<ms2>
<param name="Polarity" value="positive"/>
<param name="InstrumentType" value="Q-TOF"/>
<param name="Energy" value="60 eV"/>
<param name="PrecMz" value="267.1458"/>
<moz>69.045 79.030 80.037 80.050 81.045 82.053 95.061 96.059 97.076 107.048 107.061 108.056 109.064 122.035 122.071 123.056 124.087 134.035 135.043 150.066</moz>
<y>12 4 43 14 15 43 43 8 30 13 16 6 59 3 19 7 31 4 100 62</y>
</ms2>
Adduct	[M+H]+
Formula	C12H18N4O3
Smiles	CCc1ncc(NC(=O)NC2(CO)CCOC2)cn1
